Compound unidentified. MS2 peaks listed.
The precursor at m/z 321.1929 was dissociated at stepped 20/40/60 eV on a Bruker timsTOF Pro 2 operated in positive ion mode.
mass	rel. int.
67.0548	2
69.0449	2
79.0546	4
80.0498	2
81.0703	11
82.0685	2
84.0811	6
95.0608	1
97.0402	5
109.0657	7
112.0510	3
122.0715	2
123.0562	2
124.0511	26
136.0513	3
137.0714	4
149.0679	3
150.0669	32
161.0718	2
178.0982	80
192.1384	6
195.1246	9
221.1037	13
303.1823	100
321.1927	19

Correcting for [M+H]+, the parent compound comes out at 321.1929 - 1.0073 = 320.1856 Da.
Candidates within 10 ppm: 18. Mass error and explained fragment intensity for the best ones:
C9H24N10OS +0.3 ppm, 61%
C16H24N4O3 +2.4 ppm, 99%
C10H25N8O2P +5.7 ppm, 58%
C9H21FN10O2 +7.3 ppm, 63%
Chosen: C16H24N4O3. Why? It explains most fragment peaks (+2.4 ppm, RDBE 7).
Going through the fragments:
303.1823 C16H23N4O2+, loss of water (H2O)
221.1037 C10H13N4O2+, loss of C6H12O
195.1246 C9H15N4O+, loss of C7H10O2
192.1384 C12H18NO+, loss of C4H7N3O2
178.0982 C9H12N3O+, loss of C7H13NO2
150.0669 C7H8N3O+, loss of C9H17NO2
124.0511 C5H6N3O+, loss of C11H19NO2
109.0657 C7H9O+, loss of C9H16N4O2
81.0703 C6H9+, loss of C10H16N4O3
Fragmentation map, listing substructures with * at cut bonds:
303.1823 *C1(CC(=O)NC2CCCN(c3ncc[nH]c3=O)C2)CCCC1
221.1037 *C(=O)NC1CCCN(c2ncc[nH]c2=O)C1
195.1246 *NC1CCCN(c2ncc[nH]c2=O)C1
178.0982 *C1CCCN(c2ncc[nH]c2=O)C1
Record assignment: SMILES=c1cnc(N2CCCC(NC(=O)CC3(O)CCCC3)C2)c(=O)[nH]1; formula=C16H24N4O3
